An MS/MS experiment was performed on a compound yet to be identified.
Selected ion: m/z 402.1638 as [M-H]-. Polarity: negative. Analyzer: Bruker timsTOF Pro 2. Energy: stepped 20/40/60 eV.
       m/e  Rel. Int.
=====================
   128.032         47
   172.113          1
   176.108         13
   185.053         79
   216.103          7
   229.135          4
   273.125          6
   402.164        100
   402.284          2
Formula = C21H23F2N3O3
Groups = amide, benzene ring, aryl fluoride
Smiles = CC(C)(C)c1ccc(C(=O)NCC(=O)NCC(=O)Nc2ccc(F)c(F)c2)cc1
